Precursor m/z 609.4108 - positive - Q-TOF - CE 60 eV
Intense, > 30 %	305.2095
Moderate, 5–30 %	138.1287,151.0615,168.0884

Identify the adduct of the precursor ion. [2M+H]+
What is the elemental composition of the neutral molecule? C15H24N6O
Annotate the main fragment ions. 305.2095 C15H25N6O+; 168.0884 C6H10N5O+; 151.0615 C6H7N4O+; 138.1287 C9H16N+
Molecular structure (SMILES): CC1CC2(CCNCC2)CN1C(=O)c1nc2n(n1)CCCN2
